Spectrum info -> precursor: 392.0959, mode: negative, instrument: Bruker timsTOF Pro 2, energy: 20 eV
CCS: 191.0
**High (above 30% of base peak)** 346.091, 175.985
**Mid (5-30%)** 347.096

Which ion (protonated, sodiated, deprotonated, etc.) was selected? [M+HCOO]-. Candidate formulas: C12H21Cl2F2N3O2 (-0.6 ppm), C13H21N3O4S2 (+1.0 ppm), C12H17N3O9 (+3.5 ppm), C10H14FN7O6 (-3.6 ppm), C16H23ClFNS2 (+9.4 ppm); 85 CHNOPSFCl formulas within 10 ppm. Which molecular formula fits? C13H21N3O4S2. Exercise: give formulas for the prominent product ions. 347.096 C13H21N3O4S2-; 346.091 C13H20N3O4S2-; 175.985 C5H6NO2S2-. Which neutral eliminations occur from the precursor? CH2O2 (formic acid from the adduct) to 346.091. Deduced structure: CNS(=O)(=O)c1csc(C(=O)NC2CCN(CCOC)C2)c1.
